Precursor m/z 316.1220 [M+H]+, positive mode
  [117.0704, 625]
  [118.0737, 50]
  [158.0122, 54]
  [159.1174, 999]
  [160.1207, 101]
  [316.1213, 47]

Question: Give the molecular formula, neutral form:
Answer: C17H18ClN3O
Question: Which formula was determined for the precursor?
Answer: C17H19ClN3O+
Question: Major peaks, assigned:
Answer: 159.1174 C12H15+; 158.0122 C5H5ClN3O+; 117.0704 C9H9+
Question: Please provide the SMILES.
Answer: CC(NC(=O)c1ncncc1Cl)C1CCCc2ccccc21
Question: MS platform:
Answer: Bruker timsTOF Pro 2
Question: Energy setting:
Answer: 20 eV
Question: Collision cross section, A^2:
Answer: 166.2
